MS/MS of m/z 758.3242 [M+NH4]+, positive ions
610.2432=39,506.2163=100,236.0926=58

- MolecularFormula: C37H48N4O8S2
- What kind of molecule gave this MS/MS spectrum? Organic acids and derivatives > Carboxylic acids and derivatives > Amino acids, peptides, and analogues
- Top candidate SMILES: c1cc(C(NC(=O)COc2cc3c(cc2SC)N(c2ccccc2)CC(CCCC)(CCCC)NS3(=O)=O)C(=O)NC(CC)C(=O)O)ccc1O
- Name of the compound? Odevixibat
- Which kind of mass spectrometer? Orbitrap ID-X
- Collision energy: 15% (normalized)
